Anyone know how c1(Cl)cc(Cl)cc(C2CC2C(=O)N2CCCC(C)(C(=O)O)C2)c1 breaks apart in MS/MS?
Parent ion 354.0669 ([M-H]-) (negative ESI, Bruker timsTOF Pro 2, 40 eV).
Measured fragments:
S [> 30 %]: 310.076 [C16H18Cl2NO-] 184.993 [C9H7Cl2-] 142.087 [C7H12NO2-]. M [5–30 %]: 354.065 [C17H18Cl2NO3-] 241.007 211.980 [C10H6Cl2O-] 210.972 [C10H5Cl2O-] 152.070 [C8H10NO2-].
